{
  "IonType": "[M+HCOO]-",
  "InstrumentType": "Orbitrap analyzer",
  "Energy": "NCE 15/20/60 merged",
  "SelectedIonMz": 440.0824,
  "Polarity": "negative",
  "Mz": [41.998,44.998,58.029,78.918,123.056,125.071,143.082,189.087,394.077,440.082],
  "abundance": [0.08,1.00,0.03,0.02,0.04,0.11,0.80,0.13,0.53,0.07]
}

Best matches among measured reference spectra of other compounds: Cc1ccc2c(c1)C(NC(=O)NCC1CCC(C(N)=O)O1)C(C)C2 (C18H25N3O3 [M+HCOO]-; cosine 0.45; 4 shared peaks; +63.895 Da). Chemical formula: C17H22BrN3O3. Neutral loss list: CH2O2 (formic acid from the adduct) to 394.077. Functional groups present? amide, alcohol, urea, benzene ring, pyrrolidine, aryl bromide. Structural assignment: NC(=O)CC1CN(C(=O)NCC2(c3cccc(Br)c3)CC2)CC1O.
